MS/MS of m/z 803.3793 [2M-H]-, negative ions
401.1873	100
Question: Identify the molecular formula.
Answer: C25H26N2O3
Question: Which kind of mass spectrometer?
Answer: Bruker timsTOF Pro 2
Question: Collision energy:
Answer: 40 eV
Question: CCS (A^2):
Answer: 271.8
